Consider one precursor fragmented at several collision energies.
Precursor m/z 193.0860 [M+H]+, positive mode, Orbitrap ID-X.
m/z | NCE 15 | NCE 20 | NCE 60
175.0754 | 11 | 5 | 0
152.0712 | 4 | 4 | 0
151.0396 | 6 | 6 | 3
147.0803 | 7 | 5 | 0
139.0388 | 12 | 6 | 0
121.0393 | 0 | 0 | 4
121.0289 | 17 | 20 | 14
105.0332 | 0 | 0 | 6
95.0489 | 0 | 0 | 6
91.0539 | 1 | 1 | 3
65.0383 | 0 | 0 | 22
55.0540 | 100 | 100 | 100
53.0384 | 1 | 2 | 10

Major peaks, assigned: 175.0754 C11H11O2+; 139.0388 C7H7O3+; 121.0289 C7H5O2+; 65.0383 C5H5+; 55.0540 C4H7+
Identify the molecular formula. C11H12O3
Report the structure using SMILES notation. O=C(O)c1ccccc1OC1CCC1
Any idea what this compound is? 2-cyclobutoxybenzoic acid
